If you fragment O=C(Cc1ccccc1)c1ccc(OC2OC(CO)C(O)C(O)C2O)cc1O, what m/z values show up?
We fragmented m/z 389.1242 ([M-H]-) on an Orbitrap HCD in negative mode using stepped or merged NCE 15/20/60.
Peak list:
#1 91.0181,14 "C6H3O-"
#2 108.0208,6 "C6H4O2-"
#3 109.0286,15 "C6H5O2-"
#4 135.0077,23 "C7H3O3-"
#5 136.0155,9 "C7H4O3-"
#6 153.0182,12
#7 209.0592,6 "C14H9O2-"
#8 227.0696,100 "C14H11O3-"
#9 269.0799,7 "C16H13O4-"
#10 389.1219,5 "C20H21O8-"
